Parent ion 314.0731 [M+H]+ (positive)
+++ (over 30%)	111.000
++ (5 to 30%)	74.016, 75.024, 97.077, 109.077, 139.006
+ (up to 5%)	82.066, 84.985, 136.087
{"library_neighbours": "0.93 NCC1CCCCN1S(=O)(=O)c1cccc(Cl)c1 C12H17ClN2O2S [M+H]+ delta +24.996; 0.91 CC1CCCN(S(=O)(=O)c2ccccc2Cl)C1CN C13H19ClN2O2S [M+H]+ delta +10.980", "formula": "C13H16ClN3O2S", "rdbe": "7", "smiles": "Cc1cc(C)n(CCNS(=O)(=O)c2ccc(Cl)cc2)n1", "name": "4-chloro-N-[2-(3,5-dimethyl-1H-pyrazol-1-yl)ethyl]benzene-1-sulfonamide", "instrument": "Bruker timsTOF Pro 2", "collision_energy": "60 eV", "ccs": "167.9"}
